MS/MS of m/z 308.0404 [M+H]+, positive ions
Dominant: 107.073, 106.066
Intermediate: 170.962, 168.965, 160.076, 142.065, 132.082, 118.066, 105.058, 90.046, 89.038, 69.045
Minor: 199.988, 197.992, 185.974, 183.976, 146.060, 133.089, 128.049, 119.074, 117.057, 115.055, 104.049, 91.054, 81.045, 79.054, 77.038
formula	C13H14BrN3O
fragments	107.073 C7H9N+, 106.066 C7H8N+, 69.045 C3H5N2+
smiles	Cc1cc(NC(=O)CCn2cccn2)ccc1Br
instrument	Bruker timsTOF Pro 2
collision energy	60 eV
ccs	165.2
